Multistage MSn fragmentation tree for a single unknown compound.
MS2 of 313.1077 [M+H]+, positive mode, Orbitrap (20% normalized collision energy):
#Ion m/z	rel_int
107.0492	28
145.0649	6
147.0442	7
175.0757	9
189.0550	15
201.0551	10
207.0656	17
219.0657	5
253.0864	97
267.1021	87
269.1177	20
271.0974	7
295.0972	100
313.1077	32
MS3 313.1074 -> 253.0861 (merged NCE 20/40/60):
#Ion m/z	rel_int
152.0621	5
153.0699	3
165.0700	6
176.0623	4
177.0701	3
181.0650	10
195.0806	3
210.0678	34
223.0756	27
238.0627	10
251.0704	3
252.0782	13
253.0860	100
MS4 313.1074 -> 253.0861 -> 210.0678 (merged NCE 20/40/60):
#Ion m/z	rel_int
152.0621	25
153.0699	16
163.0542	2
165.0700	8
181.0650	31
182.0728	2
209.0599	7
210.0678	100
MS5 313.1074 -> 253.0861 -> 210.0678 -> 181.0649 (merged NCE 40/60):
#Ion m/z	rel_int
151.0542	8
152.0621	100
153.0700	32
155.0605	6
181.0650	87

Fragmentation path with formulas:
C18H17O5+ -(C2H4O2)-> C16H13O3+ -(C2H3O)-> C14H10O2+ -(CHO)-> C13H9O+
{"formula": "C18H16O5", "class": "Benzenoids > Phenols > Methoxyphenols", "name": "Puerol B", "smiles": "COc1ccc(C2=CC(=O)OC2Cc2ccc(O)cc2)c(O)c1"}
